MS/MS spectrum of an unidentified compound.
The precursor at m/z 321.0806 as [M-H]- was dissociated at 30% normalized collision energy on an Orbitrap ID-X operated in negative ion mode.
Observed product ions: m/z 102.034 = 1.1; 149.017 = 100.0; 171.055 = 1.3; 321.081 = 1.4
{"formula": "C17H14N4OS", "rdbe": "13", "groups": "amide; nitrile; benzene ring; thiophene; pyrazole", "smiles": "N#Cc1cccc(C(=O)NCCn2ccc(-c3cccs3)n2)c1"}
